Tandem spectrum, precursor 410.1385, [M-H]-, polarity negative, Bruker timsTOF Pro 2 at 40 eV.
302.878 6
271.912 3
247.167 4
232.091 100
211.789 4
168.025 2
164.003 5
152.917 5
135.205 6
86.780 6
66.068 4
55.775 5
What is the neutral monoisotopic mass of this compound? 411.1462. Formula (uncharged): C21H22ClN5O2. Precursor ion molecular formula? C21H21ClN5O2-. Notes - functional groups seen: amide, urea, benzene ring, imidazole, aryl chloride. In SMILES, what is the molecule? Cc1ccc(CNC(=O)NCC(=O)NCc2c(Cl)cccc2-n2ccnc2)cc1.
